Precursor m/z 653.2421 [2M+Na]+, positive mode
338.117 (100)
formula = C18H18FNO3
instrument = Bruker timsTOF Pro 2
collision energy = 20 eV
ccs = 264.8
